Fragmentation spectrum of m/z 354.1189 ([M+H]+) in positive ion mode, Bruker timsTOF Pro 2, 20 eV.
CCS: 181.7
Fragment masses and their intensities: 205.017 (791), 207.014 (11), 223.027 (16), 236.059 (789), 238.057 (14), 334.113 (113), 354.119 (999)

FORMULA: C17H18ClF2N3O
GROUPS: amide, benzene ring, pyrazole, aryl chloride
SMILES: CN(C(=O)c1ccn(-c2ccccc2Cl)n1)C1CCC(F)(F)CC1
NAME: 1-(2-chlorophenyl)-N-(4,4-difluorocyclohexyl)-N-methyl-1H-pyrazole-3-carboxamide
